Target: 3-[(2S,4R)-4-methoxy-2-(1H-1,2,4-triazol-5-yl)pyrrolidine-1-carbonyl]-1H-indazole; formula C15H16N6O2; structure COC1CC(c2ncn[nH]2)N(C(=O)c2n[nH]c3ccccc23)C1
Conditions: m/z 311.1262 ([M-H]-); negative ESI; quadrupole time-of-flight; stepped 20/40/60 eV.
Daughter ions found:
{"mz_array": [108.057, 117.046, 118.043, 135.068, 150.068, 160.052, 167.094, 193.073, 236.094, 242.094, 279.100, 311.126],
 "intensity_array": [12, 24, 4, 8, 2, 19, 15, 3, 3, 3, 6, 100],
 "ann": ["C5H6N3-", "C7H5N2-", "C6H4N3-", "C6H7N4-", "C7H8N3O-", "C8H6N3O-", "C7H11N4O-", "C8H9N4O2-", "", "C13H12N3O2-", "C14H11N6O-", "C15H15N6O2-"]}
